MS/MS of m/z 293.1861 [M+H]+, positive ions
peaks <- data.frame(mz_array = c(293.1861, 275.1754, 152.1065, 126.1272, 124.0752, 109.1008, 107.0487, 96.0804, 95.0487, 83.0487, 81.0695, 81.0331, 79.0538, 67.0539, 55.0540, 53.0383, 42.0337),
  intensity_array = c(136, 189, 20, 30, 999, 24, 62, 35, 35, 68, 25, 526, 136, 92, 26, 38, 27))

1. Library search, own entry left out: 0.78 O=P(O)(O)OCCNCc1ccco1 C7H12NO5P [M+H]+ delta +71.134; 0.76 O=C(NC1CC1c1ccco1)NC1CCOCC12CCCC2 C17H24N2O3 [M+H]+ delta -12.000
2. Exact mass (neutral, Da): 292.1787
3. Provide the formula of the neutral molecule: C16H24N2O3
4. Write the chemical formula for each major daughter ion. 275.1754 C16H23N2O2+, 124.0752 C7H10NO+, 81.0331 C5H5O+
5. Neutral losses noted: H2O (water) to 275.1754
6. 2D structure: O=C(NCCC1CCCCC1O)NC1CC1c1ccco1
7. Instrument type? Orbitrap ID-X
8. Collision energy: merged NCE 15/20/60
